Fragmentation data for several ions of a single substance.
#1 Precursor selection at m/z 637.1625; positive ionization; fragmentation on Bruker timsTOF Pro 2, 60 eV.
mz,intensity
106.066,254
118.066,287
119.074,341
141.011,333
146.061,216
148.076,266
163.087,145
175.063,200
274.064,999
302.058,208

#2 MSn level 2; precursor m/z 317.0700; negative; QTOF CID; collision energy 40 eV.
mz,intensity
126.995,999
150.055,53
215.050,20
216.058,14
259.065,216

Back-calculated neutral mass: 318.0776 from 637.1625 as [2M+H]+; 318.0773 from 317.0700 as [M-H]-.
Question: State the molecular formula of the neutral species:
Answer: C16H15ClN2O3
Question: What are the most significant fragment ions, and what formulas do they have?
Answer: from the [2M+H]+ precursor, 274.064 C15H13ClNO2+; 148.076 C9H10NO+; 141.011 C7H6ClO+; 119.074 C8H9N+; 118.066 C8H8N+
Question: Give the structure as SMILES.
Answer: NC(=O)Cc1ccc(NC(=O)COc2ccc(Cl)cc2)cc1
